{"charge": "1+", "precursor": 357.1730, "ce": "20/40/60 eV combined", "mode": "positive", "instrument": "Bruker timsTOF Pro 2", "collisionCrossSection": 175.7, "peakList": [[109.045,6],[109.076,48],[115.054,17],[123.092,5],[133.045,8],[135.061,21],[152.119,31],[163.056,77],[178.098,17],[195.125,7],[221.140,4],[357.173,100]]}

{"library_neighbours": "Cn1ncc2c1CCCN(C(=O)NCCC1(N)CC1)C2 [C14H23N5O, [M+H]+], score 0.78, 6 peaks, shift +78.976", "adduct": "[M+H]+", "neutral_mass": "356.1649", "candidate_formulas": "C13H27Cl2FN6 (-0.3 ppm), C17H26FN2O3P (-2.2 ppm), C19H21FN4O2 (+2.4 ppm), C22H20N4O (+5.6 ppm), C15H27ClF2N2O3 (-5.9 ppm); 62 CHNOPSFCl formulas within 10 ppm", "formula": "C19H21FN4O2", "precursor_ion": "C19H22FN4O2+", "fragments": "163.056 C10H8FO+, 152.119 C8H14N3+, 109.076 C6H9N2+", "diagnostic_ions": "109.045 = fluorobenzyl", "rdbe": "11", "smiles": "CC(NC(=O)N1CCCc2c(cnn2C)C1)c1cc2cc(F)ccc2o1"}
